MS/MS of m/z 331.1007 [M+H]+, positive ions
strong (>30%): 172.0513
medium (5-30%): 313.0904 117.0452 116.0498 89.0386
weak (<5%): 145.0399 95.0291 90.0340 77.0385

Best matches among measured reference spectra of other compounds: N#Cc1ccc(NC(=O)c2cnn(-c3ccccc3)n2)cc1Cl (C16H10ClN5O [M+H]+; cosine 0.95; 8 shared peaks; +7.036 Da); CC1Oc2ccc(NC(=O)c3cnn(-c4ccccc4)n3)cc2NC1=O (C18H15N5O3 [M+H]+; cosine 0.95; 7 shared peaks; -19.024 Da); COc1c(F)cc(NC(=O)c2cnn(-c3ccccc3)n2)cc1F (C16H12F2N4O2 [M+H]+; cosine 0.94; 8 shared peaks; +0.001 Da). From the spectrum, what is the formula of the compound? C16H12F2N4O2. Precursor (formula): C16H13F2N4O2+. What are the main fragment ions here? 313.0904 C16H11F2N4O+. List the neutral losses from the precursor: H2O (water) to 313.0904. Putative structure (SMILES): c1(-n2ncc(C(=O)Nc3ccc(OC(F)F)cc3)n2)ccccc1. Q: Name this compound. N-[4-(difluoromethoxy)phenyl]-2-phenyl-2H-1,2,3-triazole-4-carboxamide. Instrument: Bruker timsTOF Pro 2. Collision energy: 40 eV. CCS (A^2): 178.5.
